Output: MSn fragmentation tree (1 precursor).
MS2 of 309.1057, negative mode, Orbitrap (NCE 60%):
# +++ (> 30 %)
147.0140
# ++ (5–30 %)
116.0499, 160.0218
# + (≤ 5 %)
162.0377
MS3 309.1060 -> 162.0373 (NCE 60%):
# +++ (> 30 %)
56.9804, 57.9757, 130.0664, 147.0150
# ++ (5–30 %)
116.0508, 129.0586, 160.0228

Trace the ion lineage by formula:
C18H17N2OS- -(C9H9NO)-> C9H8NS-
ADDUCT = [M-H]-
FORMULA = C18H18N2OS
SMILES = Cc1cc(C)cc(NC(=O)CSc2c[nH]c3ccccc23)c1
